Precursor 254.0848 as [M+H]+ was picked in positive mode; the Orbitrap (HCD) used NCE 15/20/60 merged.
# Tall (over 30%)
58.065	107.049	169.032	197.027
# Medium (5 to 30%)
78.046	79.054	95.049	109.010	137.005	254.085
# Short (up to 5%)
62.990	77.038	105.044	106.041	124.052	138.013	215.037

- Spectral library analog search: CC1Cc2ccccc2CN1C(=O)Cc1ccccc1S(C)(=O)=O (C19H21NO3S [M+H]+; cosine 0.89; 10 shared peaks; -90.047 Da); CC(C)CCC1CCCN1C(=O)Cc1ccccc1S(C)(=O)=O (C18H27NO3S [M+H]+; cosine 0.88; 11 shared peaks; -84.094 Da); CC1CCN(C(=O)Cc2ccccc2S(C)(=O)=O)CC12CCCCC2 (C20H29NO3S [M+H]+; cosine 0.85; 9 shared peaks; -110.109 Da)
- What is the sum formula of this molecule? C12H15NO3S
- Output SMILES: CS(=O)(=O)c1ccccc1CC(=O)NC1CC1
